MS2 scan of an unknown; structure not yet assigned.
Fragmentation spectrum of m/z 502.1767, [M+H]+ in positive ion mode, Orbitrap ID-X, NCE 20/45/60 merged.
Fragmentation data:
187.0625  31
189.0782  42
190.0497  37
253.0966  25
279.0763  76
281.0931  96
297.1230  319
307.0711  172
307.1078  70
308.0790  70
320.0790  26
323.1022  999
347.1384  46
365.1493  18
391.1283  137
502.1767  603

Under [M+H]+, neutral M equals 502.1767 - 1.0073 = 501.1694 Da.
Considering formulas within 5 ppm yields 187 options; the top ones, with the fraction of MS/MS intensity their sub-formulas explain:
C25H28ClF4NO3 +0.1 ppm, 100%
C24H23N9O2S -0.2 ppm, 100%
C24H28F4NO4P +0.4 ppm, 100%
C28H24FN3O5 -1.1 ppm, 100%
Same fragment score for C28H24FN3O5 and C24H23N9O2S; reported formula C28H24FN3O5 (error -1.1 ppm, RDBE 18).
Working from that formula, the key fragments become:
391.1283 C22H19N2O5+, loss of C6H6FN
347.1384 C21H19N2O3+, loss of C7H6FNO2
323.1022 C18H15N2O4+, loss of C10H10FNO
308.0790 C17H12N2O4+, loss of C11H13FNO
307.1078 C18H15N2O3+, loss of C10H10FNO2
307.0711 C17H11N2O4+, loss of C11H14FNO
297.1230 C17H17N2O3+, loss of C11H8FNO2
279.0763 C16H11N2O3+, loss of C12H14FNO2
189.0782 C11H11NO2+, loss of C17H14FN2O3
Cleaved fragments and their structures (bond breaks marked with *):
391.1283 *C(=O)C1(C(=O)Nc2ccc(Oc3ccnc4cc(OC)c(OC)cc34)cc2)CC1
323.1022 *C(=O)Nc1ccc(Oc2ccnc3cc(OC)c(OC)cc23)cc1
297.1230 *Nc1ccc(Oc2ccnc3cc(OC)c(OC)cc23)cc1
189.0782 *c1ccnc2cc(OC)c(OC)cc12
Compound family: Organooxygen compounds / Ethers
Final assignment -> Cabozantinib, C28H24FN3O5, COc1cc2nccc(Oc3ccc(NC(=O)C4(C(=O)Nc5ccc(F)cc5)CC4)cc3)c2cc1OC
